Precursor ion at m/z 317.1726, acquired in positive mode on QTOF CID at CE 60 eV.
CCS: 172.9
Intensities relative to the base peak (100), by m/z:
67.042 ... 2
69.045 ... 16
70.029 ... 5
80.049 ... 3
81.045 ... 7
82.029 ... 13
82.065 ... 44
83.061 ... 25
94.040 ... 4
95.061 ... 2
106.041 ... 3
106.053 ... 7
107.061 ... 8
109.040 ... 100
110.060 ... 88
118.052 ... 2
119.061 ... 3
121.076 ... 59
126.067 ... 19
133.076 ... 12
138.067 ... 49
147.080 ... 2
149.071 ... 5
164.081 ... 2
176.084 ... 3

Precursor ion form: [M+H]+. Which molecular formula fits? C15H20N6O2. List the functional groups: lactam, methoxy, imidazole, pyrimidine. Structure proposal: COc1ccnc(NCC2CC(=O)N(C)C2c2nccn2C)n1.
